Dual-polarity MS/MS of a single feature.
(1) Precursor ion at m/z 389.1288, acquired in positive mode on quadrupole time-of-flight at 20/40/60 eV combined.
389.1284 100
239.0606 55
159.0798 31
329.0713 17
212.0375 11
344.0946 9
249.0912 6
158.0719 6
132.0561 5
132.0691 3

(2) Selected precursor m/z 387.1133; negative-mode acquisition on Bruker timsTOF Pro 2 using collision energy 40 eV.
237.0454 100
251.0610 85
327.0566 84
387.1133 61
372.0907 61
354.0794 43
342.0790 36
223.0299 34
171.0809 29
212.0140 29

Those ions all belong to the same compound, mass 388.1215 from 389.1288 as [M+H]+, 388.1206 from 387.1133 as [M-H]-.
1. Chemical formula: C18H20N4O4S
2. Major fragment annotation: from the [M+H]+ precursor, 329.0713 C15H13N4O3S+; 159.0798 C11H11O+; 158.0719 C9H8N3+; 132.0561 C7H6N3+
3. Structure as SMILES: COc1ccc(C2CN(c3nc4cc(S(N)(=O)=O)ccc4[nH]3)CCO2)cc1
